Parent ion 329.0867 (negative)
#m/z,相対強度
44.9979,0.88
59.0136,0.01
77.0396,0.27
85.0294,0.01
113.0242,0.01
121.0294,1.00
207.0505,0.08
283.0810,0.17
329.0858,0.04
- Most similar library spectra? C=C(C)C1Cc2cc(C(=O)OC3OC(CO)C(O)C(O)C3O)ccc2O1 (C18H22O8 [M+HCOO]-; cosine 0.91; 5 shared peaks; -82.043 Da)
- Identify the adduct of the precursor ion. [M+HCOO]-
- Neutral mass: 284.0896
- Which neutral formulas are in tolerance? C8H17ClN4O5 (-0.9 ppm), C13H16O7 (-3.9 ppm), C9H12F4N4O2 (-4.0 ppm); 19 CHNOPSFCl formulas within 5 ppm
- Deduce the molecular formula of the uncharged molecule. C13H16O7
- Natural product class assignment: Shikimates and Phenylpropanoids > Phenolic acids (C6-C1) > Simple phenolic acids
- So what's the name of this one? periplanetin
- What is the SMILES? O=C(OC1OC(CO)C(O)C(O)C1O)c1ccccc1
- Taxonomic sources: Cydonia oblonga, Chaenomeles sinensis and others
- Instrument: Orbitrap ID-X, MSn scans merged into one pseudo-MS2
- Collision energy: stepped or merged NCE 15/20/40/60
